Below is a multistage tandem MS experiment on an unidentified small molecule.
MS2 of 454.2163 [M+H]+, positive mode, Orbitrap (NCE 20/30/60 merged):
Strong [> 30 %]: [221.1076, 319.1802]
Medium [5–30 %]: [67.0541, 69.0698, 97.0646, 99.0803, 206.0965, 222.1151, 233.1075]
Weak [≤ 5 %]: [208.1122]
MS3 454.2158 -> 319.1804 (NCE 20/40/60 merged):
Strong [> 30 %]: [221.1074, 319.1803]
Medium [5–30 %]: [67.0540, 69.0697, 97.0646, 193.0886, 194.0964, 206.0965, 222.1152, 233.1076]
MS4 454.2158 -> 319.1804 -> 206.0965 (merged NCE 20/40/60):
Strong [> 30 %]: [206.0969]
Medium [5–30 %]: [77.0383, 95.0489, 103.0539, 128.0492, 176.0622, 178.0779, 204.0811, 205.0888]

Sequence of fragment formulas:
C25H32N3O3S+ -(C4H9NO2S)-> C21H23N2O+ -(C6H11NO)-> C15H12N+
Formula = C25H31N3O3S
Smiles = O=S1(=O)CCN(Cc2cc(NCC3CCOCC3)c3[nH]c(-c4ccccc4)cc3c2)CC1
